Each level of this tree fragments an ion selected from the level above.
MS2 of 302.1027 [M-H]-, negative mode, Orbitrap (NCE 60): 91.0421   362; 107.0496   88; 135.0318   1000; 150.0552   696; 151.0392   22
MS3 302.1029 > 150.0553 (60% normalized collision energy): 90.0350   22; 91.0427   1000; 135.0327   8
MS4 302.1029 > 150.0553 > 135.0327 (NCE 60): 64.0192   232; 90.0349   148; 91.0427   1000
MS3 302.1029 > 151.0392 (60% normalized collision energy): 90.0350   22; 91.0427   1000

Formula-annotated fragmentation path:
C16H16NO5- -(C8H8O3)-> C8H8NO2- -(CH3)-> C7H5NO2-
C16H16NO5- -(C8H9NO2)-> C8H7O3-
{"formula": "C16H17NO5", "smiles": "COC(=O)c1ccc(NC(=O)C2CC=CCC2C(=O)O)cc1", "name": "6-{[4-(methoxycarbonyl)anilino]carbonyl}-3-cyclohexene-1-carboxylic acid"}
